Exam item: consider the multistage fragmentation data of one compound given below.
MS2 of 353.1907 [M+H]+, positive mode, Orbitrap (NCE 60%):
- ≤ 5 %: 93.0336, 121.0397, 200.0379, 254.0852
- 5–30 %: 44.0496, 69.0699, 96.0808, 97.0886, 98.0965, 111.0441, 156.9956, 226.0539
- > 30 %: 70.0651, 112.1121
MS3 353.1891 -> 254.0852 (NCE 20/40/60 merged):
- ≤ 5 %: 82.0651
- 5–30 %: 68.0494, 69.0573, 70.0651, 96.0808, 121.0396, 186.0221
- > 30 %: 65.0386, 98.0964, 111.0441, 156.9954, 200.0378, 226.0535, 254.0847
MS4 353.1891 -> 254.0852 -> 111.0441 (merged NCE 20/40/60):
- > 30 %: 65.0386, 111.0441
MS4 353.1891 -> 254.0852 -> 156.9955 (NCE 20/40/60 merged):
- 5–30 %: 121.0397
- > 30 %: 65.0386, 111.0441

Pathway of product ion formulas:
C18H29N2O3S+ -(C6H13N)-> C12H16NO3S+ -(C6H11N)-> C6H5O3S+
1. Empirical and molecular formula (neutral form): C18H28N2O3S
2. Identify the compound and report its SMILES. CC1CCN(CCC2CCCN2S(=O)(=O)c2cccc(O)c2)CC1
